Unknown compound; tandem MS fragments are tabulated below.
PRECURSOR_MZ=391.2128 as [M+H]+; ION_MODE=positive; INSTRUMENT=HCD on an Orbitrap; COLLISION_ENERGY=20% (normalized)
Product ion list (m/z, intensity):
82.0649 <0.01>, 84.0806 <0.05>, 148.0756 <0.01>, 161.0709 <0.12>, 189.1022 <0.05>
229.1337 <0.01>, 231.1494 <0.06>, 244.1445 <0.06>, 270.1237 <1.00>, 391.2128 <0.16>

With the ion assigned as [M+H]+, the free molecule has mass 391.2128 - 1.0073 = 390.2055.
Candidate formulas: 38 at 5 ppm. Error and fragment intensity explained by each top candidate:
C23H26N4O2 -0.1 ppm, 100%
C14H28FN8O2P -0.4 ppm, 100%
C13H24F2N10O2 +0.9 ppm, 100%
C20H27FN4O3 -3.1 ppm, 100%
Tied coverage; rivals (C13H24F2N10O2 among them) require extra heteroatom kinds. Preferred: C23H26N4O2, -0.1 ppm, RDBE 13.
Annotated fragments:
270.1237 C15H16N3O2+, loss of C8H11N
244.1445 C14H18N3O+, loss of C9H9NO
231.1494 C14H19N2O+, loss of C9H8N2O
189.1022 C11H13N2O+, loss of C12H14N2O
161.0709 C9H9N2O+, loss of C14H18N2O
84.0806 C5H10N+, loss of C18H17N3O2; tetrahydropyridinium (piperidine type)
Answer: N-(3,5-DIMETHYLPHENYL)-4-(6-METHYL-4-OXO-3,4-DIHYDROQUINAZOLIN-3-YL)PIPERIDINE-1-CARBOXAMIDE; C23H26N4O2; Cc1cc(C)cc(NC(=O)N2CCC(n3cnc4ccc(C)cc4c3=O)CC2)c1
Be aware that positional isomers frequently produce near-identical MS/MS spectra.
